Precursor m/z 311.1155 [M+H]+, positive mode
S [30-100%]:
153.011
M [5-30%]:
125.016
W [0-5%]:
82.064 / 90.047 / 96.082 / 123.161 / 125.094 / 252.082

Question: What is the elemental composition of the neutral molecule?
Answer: C15H19ClN2O3
Question: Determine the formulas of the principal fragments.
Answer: 153.011 C8H6ClO+; 125.016 C7H6Cl+
Question: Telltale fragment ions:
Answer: 125.016 = chlorobenzyl
Question: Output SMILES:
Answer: Cc1ccc(Cl)cc1C(=O)N1CCCC(O)(CC(N)=O)C1
Question: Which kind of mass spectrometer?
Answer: Bruker timsTOF Pro 2
Question: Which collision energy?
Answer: 40 eV
Question: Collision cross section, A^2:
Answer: 168.8
